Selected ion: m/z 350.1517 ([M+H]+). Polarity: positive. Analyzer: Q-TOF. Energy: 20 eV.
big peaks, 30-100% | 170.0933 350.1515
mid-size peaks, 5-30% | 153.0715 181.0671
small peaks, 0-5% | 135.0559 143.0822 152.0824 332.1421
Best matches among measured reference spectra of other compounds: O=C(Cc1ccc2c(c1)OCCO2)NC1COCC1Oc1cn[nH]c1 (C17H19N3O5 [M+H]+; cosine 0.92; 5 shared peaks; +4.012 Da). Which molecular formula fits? C17H20FN3O4. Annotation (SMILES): COc1cccc(CCC(=O)NC2COCC2Oc2cn[nH]c2)c1F.
